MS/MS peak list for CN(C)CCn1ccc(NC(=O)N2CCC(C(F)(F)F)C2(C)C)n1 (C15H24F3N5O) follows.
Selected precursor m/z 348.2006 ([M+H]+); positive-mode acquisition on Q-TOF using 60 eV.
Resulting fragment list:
# m/z;Intensität;Zuordnung
70.065;13;C4H8N+
72.081;100;C4H10N+
109.046;3;
111.061;5;C7H8F+
128.088;19;C7H11FN+
131.067;3;C7H9F2+
Ion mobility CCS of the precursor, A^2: 176.8
